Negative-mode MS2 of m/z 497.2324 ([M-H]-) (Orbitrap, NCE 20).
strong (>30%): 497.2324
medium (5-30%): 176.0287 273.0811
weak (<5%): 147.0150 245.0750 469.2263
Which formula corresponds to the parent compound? C25H34N6O3S
Compound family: Organic acids and derivatives > Carboxylic acids and derivatives > Amino acids, peptides, and analogues
Structural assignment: CNC(C)C(=O)NC(C(=O)N1CCCC1C(=O)Nc1snnc1-c1ccccc1)C1CCCCC1
